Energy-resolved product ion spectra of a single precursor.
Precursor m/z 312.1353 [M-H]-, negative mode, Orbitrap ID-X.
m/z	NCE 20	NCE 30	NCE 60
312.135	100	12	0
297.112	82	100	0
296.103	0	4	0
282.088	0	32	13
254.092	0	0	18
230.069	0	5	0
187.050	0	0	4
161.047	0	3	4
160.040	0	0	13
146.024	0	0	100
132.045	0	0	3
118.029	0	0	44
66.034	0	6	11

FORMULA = C17H19N3O3
SMILES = COc1cc2cc(C(=O)NCCn3cccc3)[nH]c2cc1OC
NAME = 5,6-dimethoxy-N-[2-(1H-pyrrol-1-yl)ethyl]-1H-indole-2-carboxamide
